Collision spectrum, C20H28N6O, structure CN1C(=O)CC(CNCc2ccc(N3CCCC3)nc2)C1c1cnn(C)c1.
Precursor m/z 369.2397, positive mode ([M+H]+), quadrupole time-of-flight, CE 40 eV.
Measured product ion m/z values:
133.078 / 0.06 = C8H9N2+
149.108 / 0.07 = C9H13N2+
161.108 / 1.00 = C10H13N2+
190.135 / 0.02 = C11H16N3+
CCS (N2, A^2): 192.3
